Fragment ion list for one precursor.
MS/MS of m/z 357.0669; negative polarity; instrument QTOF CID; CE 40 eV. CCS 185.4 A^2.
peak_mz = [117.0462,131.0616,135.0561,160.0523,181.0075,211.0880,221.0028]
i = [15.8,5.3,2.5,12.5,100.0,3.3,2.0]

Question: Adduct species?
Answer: [M-H]-
Question: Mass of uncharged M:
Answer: 358.0736
Question: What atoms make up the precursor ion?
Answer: C16H13N4O4S-
Question: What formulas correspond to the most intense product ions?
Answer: 181.0075 C7H5N2O2S-; 160.0523 C8H6N3O-; 131.0616 C8H7N2-; 117.0462 C7H5N2-
Question: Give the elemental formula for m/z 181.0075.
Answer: C7H5N2O2S-
Question: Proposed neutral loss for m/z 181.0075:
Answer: C9H8N2O2
Question: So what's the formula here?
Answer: C16H14N4O4S
Question: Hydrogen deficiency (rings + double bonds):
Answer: 12
Question: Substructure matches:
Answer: amide; sulfonamide; benzene ring
Question: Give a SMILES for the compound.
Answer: NC(=O)c1ccc(NC(=O)CN2C=Nc3ccccc3S2(=O)=O)cc1
Question: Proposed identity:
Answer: 4-[2-(1,1-dioxo-2H-1lambda6,2,4-benzothiadiazin-2-yl)acetamido]benzamide
